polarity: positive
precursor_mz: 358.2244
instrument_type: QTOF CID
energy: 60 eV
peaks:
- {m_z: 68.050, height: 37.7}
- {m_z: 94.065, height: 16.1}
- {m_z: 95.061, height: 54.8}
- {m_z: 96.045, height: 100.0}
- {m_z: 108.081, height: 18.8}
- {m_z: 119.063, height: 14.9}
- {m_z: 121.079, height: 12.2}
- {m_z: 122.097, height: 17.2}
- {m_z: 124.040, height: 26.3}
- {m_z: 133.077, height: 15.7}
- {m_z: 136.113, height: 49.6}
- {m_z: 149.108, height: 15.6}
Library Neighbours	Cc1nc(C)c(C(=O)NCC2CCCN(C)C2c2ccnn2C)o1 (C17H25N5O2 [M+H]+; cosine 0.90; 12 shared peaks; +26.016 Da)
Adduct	[M+H]+
Formula	C19H27N5O2
Fragments	136.113 C9H14N+; 96.045 C5H6NO+; 95.061 C5H7N2+
Smiles	Cc1nc(C)c(C(=O)NCC2CCCN(C3CC3)C2c2ccnn2C)o1
